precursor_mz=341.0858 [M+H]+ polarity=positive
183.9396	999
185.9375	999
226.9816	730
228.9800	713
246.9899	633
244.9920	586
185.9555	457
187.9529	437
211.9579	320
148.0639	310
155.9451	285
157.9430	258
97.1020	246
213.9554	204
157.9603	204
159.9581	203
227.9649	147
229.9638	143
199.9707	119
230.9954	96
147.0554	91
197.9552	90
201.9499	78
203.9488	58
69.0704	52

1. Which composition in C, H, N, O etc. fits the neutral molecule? C15H21BrN2O2
2. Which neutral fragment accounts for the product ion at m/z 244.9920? C7H12
3. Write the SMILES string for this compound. CC1CCCCC1OCCNC(=O)c1cncc(Br)c1
4. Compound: 5-bromo-N-{2-[(2-methylcyclohexyl)oxy]ethyl}pyridine-3-carboxamide
5. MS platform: Bruker timsTOF Pro 2
6. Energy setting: 40 eV
7. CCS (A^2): 179.1
